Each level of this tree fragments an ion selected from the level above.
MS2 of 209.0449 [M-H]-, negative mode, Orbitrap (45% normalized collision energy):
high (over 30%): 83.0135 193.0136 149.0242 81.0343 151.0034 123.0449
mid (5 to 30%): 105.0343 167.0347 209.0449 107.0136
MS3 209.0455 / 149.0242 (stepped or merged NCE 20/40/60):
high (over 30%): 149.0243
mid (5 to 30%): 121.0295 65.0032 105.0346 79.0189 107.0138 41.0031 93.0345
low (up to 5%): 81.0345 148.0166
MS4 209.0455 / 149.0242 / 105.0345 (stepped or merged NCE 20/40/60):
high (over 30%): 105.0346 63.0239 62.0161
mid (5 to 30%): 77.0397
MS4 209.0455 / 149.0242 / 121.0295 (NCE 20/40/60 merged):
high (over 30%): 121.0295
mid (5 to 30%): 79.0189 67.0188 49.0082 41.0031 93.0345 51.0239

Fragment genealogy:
C10H9O5-, minus C2H4O2 gives C8H5O3-, minus CO2 gives C7H5O-
C10H9O5-, minus C2H4O2 gives C8H5O3-, minus CO gives C7H5O2-
{"formula": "C10H10O5", "class": "Carbonyl compounds", "np_class": "Polyketides / Phloroglucinols", "name": "2,4-Diacetylphloroglucinol", "smiles": "CC(=O)c1c(O)cc(O)c(C(C)=O)c1O"}
